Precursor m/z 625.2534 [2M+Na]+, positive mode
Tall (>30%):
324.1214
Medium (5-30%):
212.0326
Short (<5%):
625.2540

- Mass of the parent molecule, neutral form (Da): 301.1314
- What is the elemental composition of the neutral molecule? C17H19NO4
- Substructure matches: ester; methoxy; benzene ring
- What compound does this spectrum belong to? 2-methoxycyclohexyl 2-phenyl-1,3-oxazole-4-carboxylate
- Please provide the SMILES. c1oc(-c2ccccc2)nc1C(=O)OC1CCCCC1OC
- MS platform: Bruker timsTOF Pro 2
- Collision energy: 20/40/60 eV combined
- CCS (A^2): 248.2
